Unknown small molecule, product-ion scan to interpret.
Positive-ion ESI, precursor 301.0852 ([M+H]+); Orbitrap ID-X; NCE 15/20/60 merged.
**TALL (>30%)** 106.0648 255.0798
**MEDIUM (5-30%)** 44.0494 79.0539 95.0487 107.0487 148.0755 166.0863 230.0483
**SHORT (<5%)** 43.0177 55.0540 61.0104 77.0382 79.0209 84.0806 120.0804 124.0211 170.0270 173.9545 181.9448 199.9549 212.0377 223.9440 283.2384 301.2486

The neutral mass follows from [M+H]+ as 301.0852 - 1.0073 = 300.0779 Da.
Accurate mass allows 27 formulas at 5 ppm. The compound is C12H16N2O5S (-0.2 ppm, 6 rings plus double bonds).
Going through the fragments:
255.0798 C11H15N2O3S+, loss of formic acid (or H2O + CO) (CH2O2)
230.0483 C9H12NO4S+, loss of C3H5NO
148.0755 C9H10NO+, loss of C3H7NO4S
120.0804 C8H10N+, loss of C4H7NO5S
106.0648 C7H8N+, loss of C5H9NO5S
44.0494 C2H6N+, loss of C10H11NO5S
43.0177 C2H3O+, loss of C10H14N2O4S
Annotation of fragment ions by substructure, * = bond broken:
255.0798 *CN(C)S(=O)(=O)c1cc(NC(C)=O)ccc1C
148.0755 *c1cc(NC(C)=O)ccc1C
106.0648 *Nc1ccc(C)c(*)c1
The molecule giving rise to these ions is CC(=O)Nc1ccc(C)c(S(=O)(=O)N(C)CC(=O)O)c1 (C12H16N2O5S).
